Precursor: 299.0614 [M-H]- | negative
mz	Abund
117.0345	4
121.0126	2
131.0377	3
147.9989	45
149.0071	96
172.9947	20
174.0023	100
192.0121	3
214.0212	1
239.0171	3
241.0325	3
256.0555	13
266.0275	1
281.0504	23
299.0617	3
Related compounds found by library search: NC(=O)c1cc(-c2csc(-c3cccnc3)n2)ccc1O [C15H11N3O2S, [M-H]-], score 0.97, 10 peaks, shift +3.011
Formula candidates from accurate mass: C10H15ClF2N2O4 (-0.5 ppm), C15H18Cl2O2 (+1.0 ppm), C14H12N4O2S (+1.9 ppm); 54 CHNOPSFCl formulas within 10 ppm
State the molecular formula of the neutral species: C14H12N4O2S
Precursor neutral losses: H2O (water) to 281.0504; CHNO (isocyanic acid) to 256.0555
Deduced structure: Cn1cc(-c2nc(-c3ccc(O)c(C(N)=O)c3)cs2)cn1
Instrument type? Bruker timsTOF Pro 2
CE: 40 eV
Collision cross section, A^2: 174.7
